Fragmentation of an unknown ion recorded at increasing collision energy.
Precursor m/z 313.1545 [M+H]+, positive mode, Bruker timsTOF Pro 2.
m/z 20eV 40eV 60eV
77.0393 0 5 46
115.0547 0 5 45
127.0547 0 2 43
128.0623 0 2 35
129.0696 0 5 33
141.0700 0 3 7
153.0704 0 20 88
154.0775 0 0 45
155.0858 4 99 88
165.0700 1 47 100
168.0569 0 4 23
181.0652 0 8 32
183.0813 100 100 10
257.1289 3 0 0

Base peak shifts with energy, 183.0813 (C13H11O+) first, then 165.0700 (C13H9+) at the top of the ramp.
{"formula": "C18H20N2O3", "smiles": "CCC(=O)NCC(=O)NCc1ccccc1Oc1ccccc1"}
